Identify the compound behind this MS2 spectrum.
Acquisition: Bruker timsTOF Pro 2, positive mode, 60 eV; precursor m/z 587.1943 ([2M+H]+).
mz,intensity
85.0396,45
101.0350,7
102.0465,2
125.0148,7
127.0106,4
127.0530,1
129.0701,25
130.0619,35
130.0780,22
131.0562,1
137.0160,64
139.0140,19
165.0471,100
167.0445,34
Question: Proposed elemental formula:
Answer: C14H16ClN3O2
Question: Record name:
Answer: N-[1-(4-chlorophenyl)cyclobutyl]-2-oxoimidazolidine-4-carboxamide
Question: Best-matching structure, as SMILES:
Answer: O=C1NCC(C(=O)NC2(c3ccc(Cl)cc3)CCC2)N1
